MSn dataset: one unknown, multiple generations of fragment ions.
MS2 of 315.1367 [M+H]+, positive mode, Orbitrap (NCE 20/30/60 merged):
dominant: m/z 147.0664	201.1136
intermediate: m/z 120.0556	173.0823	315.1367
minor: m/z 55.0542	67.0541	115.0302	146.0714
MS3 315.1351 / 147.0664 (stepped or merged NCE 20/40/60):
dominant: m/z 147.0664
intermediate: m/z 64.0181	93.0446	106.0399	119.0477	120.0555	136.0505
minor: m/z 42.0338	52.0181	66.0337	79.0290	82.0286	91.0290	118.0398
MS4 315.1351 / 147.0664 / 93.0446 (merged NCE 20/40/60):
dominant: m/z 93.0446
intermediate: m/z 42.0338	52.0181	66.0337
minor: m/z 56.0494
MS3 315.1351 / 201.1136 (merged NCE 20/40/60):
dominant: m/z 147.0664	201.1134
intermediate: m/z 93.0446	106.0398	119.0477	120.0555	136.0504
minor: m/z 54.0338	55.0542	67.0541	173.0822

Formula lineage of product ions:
C15H16FN6O+, minus C8H9FN2O gives C7H7N4+, minus C2H2N2 gives C5H5N2+
C15H16FN6O+, minus C4H3FN2O gives C11H13N4+
1. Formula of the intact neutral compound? C15H15FN6O
2. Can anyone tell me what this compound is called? 5-fluoro-2-[(1-{pyrazolo[1,5-a]pyrazin-4-yl}piperidin-4-yl)oxy]pyrimidine
3. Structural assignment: Fc1cnc(OC2CCN(c3nccn4nccc34)CC2)nc1
